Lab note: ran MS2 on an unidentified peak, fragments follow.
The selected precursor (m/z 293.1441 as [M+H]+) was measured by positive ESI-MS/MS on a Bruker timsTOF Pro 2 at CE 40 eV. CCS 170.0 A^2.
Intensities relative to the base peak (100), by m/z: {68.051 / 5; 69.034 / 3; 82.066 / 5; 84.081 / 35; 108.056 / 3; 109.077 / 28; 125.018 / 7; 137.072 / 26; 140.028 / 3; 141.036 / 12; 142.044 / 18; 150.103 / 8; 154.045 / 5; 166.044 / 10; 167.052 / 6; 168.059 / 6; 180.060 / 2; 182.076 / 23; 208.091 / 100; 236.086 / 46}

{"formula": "C14H20N4OS", "smiles": "CC(Sc1nnc(C2CC2)n1C1CC1)C(=O)NC1CC1", "name": "N-cyclopropyl-2-[(4,5-dicyclopropyl-4H-1,2,4-triazol-3-yl)sulfanyl]propanamide"}
